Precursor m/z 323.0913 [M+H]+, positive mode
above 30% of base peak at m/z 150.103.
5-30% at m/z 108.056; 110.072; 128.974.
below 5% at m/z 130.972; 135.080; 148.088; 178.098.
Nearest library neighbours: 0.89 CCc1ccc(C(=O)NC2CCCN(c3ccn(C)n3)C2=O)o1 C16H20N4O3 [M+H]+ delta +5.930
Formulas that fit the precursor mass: C14H15ClN4O3 (+2.3 ppm), C12H11F5N4O (-4.0 ppm), C9H12F6N4O2 (-7.5 ppm); 84 CHNOPSFCl formulas within 10 ppm
Anyone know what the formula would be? C14H15ClN4O3
Formula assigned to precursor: C14H16ClN4O3+
Structure, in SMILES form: Cn1ccc(N2CCCC(NC(=O)c3ccc(Cl)o3)C2=O)n1
MS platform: Bruker timsTOF Pro 2
Energy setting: 40 eV
CCS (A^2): 174.0
